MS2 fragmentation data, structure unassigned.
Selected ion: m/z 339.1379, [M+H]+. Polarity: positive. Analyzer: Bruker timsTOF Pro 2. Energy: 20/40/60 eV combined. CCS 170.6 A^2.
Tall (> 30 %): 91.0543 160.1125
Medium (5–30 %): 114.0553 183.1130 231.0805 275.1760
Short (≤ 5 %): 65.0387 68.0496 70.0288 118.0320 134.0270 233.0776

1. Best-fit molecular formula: C16H22N2O4S
2. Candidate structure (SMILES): O=C(C1CCCN1S(=O)(=O)Cc1ccccc1)N1CCOCC1
